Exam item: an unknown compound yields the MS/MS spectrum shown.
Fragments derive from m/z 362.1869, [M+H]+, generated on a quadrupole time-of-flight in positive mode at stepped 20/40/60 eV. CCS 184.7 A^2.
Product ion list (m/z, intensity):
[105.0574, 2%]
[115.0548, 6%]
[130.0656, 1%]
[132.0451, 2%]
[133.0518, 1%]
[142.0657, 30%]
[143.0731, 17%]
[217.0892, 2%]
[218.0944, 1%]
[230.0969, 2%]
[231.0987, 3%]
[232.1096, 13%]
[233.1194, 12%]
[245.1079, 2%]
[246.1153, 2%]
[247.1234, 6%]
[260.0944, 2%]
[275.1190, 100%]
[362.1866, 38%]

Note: [M+H]+ assumed; M = 362.1869 - 1.0073 = 361.1796 Da.
Searched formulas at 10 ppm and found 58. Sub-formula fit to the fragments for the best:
C13H25FN7O2P +1.3 ppm, 90%
C22H23N3O2 +1.7 ppm, 98%
C15H20FN9O +5.9 ppm, 93%
Consensus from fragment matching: C22H23N3O2 (+1.7 ppm error, RDBE 13).
Consistent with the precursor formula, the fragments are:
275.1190 C18H15N2O+, loss of morpholine (C4H9NO)
247.1234 C17H15N2+, loss of C5H9NO2
143.0731 C10H9N+, loss of C12H15N2O2
142.0657 C10H8N+, loss of C12H16N2O2
Substructure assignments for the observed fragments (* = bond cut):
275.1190 *C(=O)c1ccc(C)c(NCc2cnc3ccccc3c2)c1
247.1234 *c1ccc(C)c(NCc2cnc3ccccc3c2)c1
143.0731 *Cc1cnc2ccccc2c1
142.0657 *Cc1cnc2ccccc2c1
So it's Cc1ccc(C(=O)N2CCOCC2)cc1NCc1cnc2ccccc2c1, which fits C22H23N3O2.
